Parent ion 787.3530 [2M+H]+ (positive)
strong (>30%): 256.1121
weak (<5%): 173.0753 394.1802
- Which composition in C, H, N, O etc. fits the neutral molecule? C19H27N3O4S
- Contained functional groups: methoxy; sulfonamide; benzene ring; pyrrolidine; imidazole
- Annotated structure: COc1ccc(C2CCCN2S(=O)(=O)c2cn(CC(C)C)cn2)c(OC)c1
- Name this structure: 4-{[2-(2,4-dimethoxyphenyl)pyrrolidin-1-yl]sulfonyl}-1-(2-methylpropyl)-1H-imidazole
- MS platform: Bruker timsTOF Pro 2
- Energy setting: 40 eV
- CCS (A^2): 265.6
